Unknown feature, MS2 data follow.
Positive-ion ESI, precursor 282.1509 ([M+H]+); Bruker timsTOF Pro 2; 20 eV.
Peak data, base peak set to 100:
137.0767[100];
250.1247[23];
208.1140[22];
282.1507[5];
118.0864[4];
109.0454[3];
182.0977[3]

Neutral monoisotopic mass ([M+H]+): 282.1509 - 1.0073 = 281.1436 Da
17 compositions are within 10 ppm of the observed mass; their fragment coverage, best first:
C15H20FNO3 +3.2 ppm, 100%
C8H17F2N7O2 +8.7 ppm, 83%
C13H17F2N5 -5.6 ppm, 66%
C9H21FN5O2P +6.9 ppm, 34%
Selected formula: C15H20FNO3 (error +3.2 ppm, RDBE 6).
Fragment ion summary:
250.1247 C14H17FNO2+, loss of methanol (CH4O)
208.1140 C12H15FNO+, loss of C3H6O2
182.0977 C10H13FNO+, loss of C5H8O2
137.0767 C9H10F+, loss of C6H11NO3
118.0864 C5H12NO2+, loss of C10H9FO
109.0454 C7H6F+, loss of C8H15NO3; fluorobenzyl
The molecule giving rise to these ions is COC(=O)CC(C)NC(=O)C(C)(C)c1ccc(F)cc1 (C15H20FNO3).
Note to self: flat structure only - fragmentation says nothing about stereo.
